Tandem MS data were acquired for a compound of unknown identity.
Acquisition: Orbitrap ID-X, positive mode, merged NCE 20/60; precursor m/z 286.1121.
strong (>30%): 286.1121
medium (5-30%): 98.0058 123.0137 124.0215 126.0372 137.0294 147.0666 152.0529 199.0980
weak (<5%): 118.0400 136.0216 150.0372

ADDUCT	[M+H]+
FORMULA	C14H15N5S
SMILES	C1CN(c2ncnc3[nH]ccc23)CCC1c1nccs1
